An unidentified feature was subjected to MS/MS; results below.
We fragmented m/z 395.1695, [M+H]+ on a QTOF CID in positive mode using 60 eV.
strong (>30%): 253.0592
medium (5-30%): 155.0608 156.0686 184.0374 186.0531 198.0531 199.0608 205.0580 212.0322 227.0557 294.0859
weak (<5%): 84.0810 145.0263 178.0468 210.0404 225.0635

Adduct [M+H]+ -> M = 395.1695 - 1.0073 = 394.1622 Da
Mass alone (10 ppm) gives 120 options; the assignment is C19H21F3N4O2, error +1.4 ppm, RDBE 10.
Fragment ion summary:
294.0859 C14H11F3N3O+, loss of C5H11NO
253.0592 C12H8F3N2O+, loss of C7H14N2O
225.0635 C11H8F3N2+, loss of C8H14N2O2
210.0404 C10H5F3N2+, loss of C9H17N2O2
156.0686 C10H8N2+, loss of C9H14F3N2O2
155.0608 C10H7N2+, loss of C9H15F3N2O2
84.0810 C5H10N+, loss of C14H12F3N3O2; tetrahydropyridinium (piperidine type)
Assign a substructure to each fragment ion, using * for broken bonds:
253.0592 *c1nn(-c2cccc(C(F)(F)F)c2)c(C)cc1=O
84.0810 *C1CCNCC1
It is N,6-dimethyl-4-oxo-N-(piperidin-4-yl)-1-[3-(trifluoromethyl)phenyl]-1,4-dihydropyridazine-3-carboxamide, C19H21F3N4O2; SMILES string c1(=O)cc(C)n(-c2cccc(C(F)(F)F)c2)nc1C(=O)N(C)C1CCNCC1.
